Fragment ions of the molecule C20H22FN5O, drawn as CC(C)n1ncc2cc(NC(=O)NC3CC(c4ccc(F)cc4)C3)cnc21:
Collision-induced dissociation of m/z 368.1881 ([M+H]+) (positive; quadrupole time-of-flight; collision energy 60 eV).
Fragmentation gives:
- BIG PEAKS [over 30%]: 161.046
- MID-SIZE PEAKS [5 to 30%]: 105.045	106.041	133.040	134.038	135.067
- SMALL PEAKS [up to 5%]: 78.034	80.050
Collision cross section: 203.9
